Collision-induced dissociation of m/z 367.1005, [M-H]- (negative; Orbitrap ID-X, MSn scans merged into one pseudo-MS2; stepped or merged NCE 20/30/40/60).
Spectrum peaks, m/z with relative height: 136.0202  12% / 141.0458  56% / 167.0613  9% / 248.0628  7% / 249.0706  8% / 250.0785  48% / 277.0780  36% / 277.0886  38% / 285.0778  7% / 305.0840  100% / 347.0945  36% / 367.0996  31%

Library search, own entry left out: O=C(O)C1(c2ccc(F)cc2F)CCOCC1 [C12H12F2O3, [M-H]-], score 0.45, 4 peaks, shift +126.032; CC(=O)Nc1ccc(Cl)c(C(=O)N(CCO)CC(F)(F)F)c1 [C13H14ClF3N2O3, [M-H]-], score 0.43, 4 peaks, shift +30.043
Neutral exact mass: 368.1085
Empirical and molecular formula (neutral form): C19H14F2N4O2
Q: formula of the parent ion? C19H13F2N4O2-
What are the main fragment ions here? 347.0945 C19H12FN4O2-; 305.0840 C17H10FN4O-; 141.0458 C9H5N2-; 136.0202 C7H3FNO-
What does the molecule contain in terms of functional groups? amide, benzene ring, indole, aryl fluoride
Structure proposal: Cc1nnc(-c2cc3ccccc3n2CC(=O)Nc2ccc(F)cc2F)o1
